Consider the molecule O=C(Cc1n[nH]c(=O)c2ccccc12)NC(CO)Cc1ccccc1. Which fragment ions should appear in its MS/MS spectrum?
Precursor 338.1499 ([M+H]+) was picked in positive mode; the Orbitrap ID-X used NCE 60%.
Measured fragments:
91.054 : 100 C7H7+; 103.054 : 51 C8H7+; 105.070 : 8 C8H9+; 117.070 : 26 C9H9+; 131.049 : 9 C9H7O+; 131.061 : 5 C8H7N2+; 159.055 : 79 C9H7N2O+; 186.067 : 10 C10H8N3O+
